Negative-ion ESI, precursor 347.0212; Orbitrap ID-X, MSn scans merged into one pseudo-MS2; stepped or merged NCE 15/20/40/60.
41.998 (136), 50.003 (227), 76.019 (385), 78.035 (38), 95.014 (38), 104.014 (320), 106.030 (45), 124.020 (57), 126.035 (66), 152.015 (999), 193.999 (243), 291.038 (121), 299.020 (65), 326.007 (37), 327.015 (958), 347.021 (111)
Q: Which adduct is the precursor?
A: [M-H]-
Q: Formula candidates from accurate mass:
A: C14H9ClF4N2O2 (-1.1 ppm), C8H15F2N4O3PS2 (-1.9 ppm), C10H19ClFN2O2PS2 (-3.8 ppm); 72 CHNOPSFCl formulas within 5 ppm
Q: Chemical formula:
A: C14H9ClF4N2O2
Q: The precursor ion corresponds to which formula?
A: C14H8ClF4N2O2-
Q: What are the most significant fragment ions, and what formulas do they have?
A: 327.015 C14H7ClF3N2O2-; 152.015 C7H3FNO2-; 76.019 C5H2N-
Q: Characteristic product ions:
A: 41.998 = cyanate
Q: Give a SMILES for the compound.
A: O=C(Nc1ccc(Cl)c(C(F)(F)F)c1)Nc1ccc(O)cc1F
Q: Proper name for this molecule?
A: 1-(4-chloro-3-(trifluoromethyl)phenyl)-3-(2-fluoro-4-hydroxyphenyl)urea
